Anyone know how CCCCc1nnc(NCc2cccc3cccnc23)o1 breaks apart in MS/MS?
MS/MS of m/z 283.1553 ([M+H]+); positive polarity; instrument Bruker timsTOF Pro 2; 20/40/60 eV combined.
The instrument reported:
115.055/10 | 116.051/5 | 141.058/12 C10H7N+ | 142.066/100 C10H8N+ | 185.072/3 | 283.156/27 C16H19N4O+.
